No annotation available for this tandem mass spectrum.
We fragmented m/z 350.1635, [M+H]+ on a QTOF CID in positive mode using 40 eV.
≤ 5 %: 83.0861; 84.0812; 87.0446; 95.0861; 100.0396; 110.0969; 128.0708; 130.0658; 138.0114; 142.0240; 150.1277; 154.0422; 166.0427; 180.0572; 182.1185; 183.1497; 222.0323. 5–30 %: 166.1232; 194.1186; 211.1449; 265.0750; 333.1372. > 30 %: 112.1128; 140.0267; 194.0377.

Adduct [M+H]+ -> M = 350.1635 - 1.0073 = 349.1562 Da
formula_candidates=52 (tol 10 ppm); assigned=C18H24ClN3O2; error=+1.5 ppm; rdbe=8
Assigned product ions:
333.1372 C18H22ClN2O2+, loss of ammonia (H3N)
265.0750 C13H14ClN2O2+, loss of C5H11N
211.1449 C11H19N2O2+, loss of C7H6ClN
194.1186 C11H16NO2+, loss of C7H9ClN2
194.0377 C10H9ClNO+, loss of C8H16N2O
166.1232 C10H16NO+, loss of C8H9ClN2O
166.0427 C9H9ClN+, loss of C9H16N2O2
140.0267 C7H7ClN+, loss of C11H18N2O2
112.1128 C7H14N+, loss of C11H11ClN2O2
With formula C18H24ClN3O2, the structure that explains the spectrum is C1(C(=O)N2CCCC(C(C)N)C2)CC(=O)N(c2ccccc2Cl)C1.
